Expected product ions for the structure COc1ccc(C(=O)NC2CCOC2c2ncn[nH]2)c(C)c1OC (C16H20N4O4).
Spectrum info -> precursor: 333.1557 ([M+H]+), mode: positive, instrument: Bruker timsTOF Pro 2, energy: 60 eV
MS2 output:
big peaks	91.055 [C7H7+], 136.052 [C6H6N3O+], 135.045 [C8H7O2+]
mid-size peaks	179.071 [C10H11O3+], 106.042, 108.058, 77.040 [C6H5+], 121.029, 78.047, 105.034 [C7H5O+], 79.055, 107.049 [C7H7O+]
